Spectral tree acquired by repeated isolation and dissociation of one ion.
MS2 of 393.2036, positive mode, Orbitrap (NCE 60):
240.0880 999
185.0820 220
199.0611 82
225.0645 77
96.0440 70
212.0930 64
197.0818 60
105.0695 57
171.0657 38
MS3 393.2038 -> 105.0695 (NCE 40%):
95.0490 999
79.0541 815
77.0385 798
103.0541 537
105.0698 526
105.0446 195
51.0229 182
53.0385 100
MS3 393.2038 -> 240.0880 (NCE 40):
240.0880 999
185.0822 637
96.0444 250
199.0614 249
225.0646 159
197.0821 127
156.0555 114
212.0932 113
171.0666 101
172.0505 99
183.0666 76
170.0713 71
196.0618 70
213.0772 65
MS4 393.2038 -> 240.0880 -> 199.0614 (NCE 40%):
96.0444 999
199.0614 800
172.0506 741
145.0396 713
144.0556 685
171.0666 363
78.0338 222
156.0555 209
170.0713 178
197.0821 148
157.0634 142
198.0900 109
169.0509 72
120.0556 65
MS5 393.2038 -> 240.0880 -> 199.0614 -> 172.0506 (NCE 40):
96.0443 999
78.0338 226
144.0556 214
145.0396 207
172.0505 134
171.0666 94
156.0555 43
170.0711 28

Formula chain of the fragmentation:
C21H25N6O2+ -(C13H16N6O2)-> C8H9+
C21H25N6O2+ -(C9H15NO)-> C12H10N5O+ -(C2H3N)-> C10H7N4O+ -(CHN)-> C9H6N3O+
Which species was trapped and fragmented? [M+H]+. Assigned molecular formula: C21H24N6O2. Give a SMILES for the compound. COC1C2CC3CN(C(=O)Nc4c(-c5cnn(C)c5)nc5ccccn45)C1C3C2.
